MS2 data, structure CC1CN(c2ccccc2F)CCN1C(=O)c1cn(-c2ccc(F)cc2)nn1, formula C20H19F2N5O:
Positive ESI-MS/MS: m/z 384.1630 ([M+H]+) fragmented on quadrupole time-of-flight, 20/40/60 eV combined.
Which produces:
95.029 9
109.045 10
122.048 40
124.057 23
135.050 10
148.057 10
150.072 23
162.036 15
162.072 13
164.052 100
178.078 25
193.114 50
233.109 14
245.109 12
356.158 9
384.165 18
